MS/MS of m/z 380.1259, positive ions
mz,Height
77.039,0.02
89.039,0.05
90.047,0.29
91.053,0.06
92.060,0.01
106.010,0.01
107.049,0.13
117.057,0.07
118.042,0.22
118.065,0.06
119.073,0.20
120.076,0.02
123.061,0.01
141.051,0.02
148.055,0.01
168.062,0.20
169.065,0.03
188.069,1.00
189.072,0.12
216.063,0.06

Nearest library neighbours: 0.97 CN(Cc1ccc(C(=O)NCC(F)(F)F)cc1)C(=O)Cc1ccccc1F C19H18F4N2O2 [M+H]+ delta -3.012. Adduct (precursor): [M+H]+. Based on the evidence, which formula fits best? C15H20F3N3O3S. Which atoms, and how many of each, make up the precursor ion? C15H21F3N3O3S+. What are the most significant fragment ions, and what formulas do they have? 188.069 C9H9F3N+; 168.062 C9H8F2N+; 119.073 C8H9N+. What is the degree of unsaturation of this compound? 6. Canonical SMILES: CN(C)S(=O)(=O)N(Cc1ccc(C(=O)NCC(F)(F)F)cc1)C1CC1. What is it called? 4-{[cyclopropyl(dimethylsulfamoyl)amino]methyl}-N-(2,2,2-trifluoroethyl)benzamide. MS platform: Bruker timsTOF Pro 2. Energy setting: 60 eV. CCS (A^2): 180.2.
